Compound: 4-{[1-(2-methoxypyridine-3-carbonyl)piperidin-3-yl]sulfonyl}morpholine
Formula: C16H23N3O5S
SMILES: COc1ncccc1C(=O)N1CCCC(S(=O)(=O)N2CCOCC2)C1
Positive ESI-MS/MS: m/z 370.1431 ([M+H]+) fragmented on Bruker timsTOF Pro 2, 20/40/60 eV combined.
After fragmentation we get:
intense	136.0398 [C7H6NO2+]
moderate	78.0345 [C5H4N+] 219.1136 [C12H15N2O2+] 283.0754 [C12H15N2O4S+] 370.1444 [C16H24N3O5S+]
faint	80.0501 [C5H6N+] 106.0292 [C6H4NO+] 108.0452 [C6H6NO+] 122.0243 [C6H4NO2+]
CCS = 181.8
